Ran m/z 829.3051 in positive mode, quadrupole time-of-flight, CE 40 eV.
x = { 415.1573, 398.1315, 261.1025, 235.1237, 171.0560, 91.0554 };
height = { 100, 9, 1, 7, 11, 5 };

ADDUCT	[2M+H]+
FORMULA	C24H19FN4O2
PRECURSOR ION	C48H39F2N8O4+
RDBE	17
SMILES	NC(=O)c1cc(NC(=O)c2cn(Cc3ccccc3)nc2-c2ccccc2)ccc1F
